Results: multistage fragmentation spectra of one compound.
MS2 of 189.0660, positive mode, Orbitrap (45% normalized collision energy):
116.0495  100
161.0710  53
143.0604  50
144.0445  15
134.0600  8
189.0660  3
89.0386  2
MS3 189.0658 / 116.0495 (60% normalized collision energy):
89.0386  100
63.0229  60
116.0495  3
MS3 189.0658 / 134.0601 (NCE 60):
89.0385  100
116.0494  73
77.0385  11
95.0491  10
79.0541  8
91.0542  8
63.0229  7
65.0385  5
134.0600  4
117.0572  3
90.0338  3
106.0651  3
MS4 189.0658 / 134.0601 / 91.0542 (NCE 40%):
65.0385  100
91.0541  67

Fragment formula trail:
C10H9N2O2+, minus C2HNO gives C8H8NO+, minus CHNO gives C7H7+
State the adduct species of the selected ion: [M+H]+. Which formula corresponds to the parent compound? C10H8N2O2. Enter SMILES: c1(N)c(C(=O)O)ncc2ccccc12.
